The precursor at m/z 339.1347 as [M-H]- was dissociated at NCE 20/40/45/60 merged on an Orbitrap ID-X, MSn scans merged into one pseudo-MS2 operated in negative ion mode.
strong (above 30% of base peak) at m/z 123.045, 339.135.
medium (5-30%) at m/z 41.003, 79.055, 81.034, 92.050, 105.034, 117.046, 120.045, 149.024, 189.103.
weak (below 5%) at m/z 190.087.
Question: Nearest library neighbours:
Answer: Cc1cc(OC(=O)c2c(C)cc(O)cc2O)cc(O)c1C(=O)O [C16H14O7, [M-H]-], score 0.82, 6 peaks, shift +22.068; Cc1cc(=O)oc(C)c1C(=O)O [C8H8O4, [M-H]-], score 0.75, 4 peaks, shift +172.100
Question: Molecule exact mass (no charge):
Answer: 340.1423
Question: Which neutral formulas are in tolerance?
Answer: C19H20N2O4 (-1.0 ppm), C12H22F6N2S (+3.5 ppm), C12H17F5N6 (-4.4 ppm); 31 CHNOPSFCl formulas within 5 ppm
Question: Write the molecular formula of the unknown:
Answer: C19H20N2O4
Question: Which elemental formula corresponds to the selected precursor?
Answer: C19H19N2O4-
Question: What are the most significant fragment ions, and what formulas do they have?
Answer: 189.103 C11H13N2O-; 123.045 C7H7O2-; 81.034 C5H5O-
Question: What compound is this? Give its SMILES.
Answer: Cc1cc(=O)oc(C)c1C(=O)Nc1ccccc1C(=O)N1CCCC1
